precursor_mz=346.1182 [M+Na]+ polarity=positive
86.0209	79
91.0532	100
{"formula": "C17H22ClNO3", "diagnostic_ions": "91.0532 = benzyl/tropylium", "groups": "carboxylic acid, amide, benzene ring, aryl chloride", "smiles": "CC1CN(C(=O)CC(C)(C)CC(=O)O)Cc2c(Cl)cccc21", "name": "5-(8-chloro-4-methyl-1,2,3,4-tetrahydroisoquinolin-2-yl)-3,3-dimethyl-5-oxopentanoic acid", "instrument": "Bruker timsTOF Pro 2", "collision_energy": "60 eV", "ccs": "184.7"}
